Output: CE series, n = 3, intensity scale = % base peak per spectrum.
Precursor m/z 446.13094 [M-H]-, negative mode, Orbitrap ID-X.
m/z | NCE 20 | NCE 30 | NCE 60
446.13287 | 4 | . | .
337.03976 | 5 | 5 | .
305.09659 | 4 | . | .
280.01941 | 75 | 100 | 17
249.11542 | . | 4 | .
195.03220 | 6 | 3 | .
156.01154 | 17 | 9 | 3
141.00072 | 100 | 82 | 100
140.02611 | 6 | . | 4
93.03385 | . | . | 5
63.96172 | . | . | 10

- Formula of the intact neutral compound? C22H26ClN3O3S
- Best-matching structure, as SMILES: Cc1cc(Cl)ccc1N(CC(=O)NN=C1CCCCCC1)S(=O)(=O)c1ccccc1
